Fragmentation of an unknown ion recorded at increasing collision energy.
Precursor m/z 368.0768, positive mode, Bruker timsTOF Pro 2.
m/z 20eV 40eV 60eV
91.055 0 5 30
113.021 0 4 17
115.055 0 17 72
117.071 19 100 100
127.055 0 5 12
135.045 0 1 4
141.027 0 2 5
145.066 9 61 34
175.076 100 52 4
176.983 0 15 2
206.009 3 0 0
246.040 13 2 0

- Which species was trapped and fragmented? [M+H]+
- Peak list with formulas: 246.040 C10H10F2NO2S+, 176.983 C6H3F2O2S+, 113.021 C6H3F2+
- Formula: C17H15F2NO4S
- Candidate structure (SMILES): O=S(=O)(c1cccc(F)c1F)N1CCCC1c1ccc2c(c1)OCO2
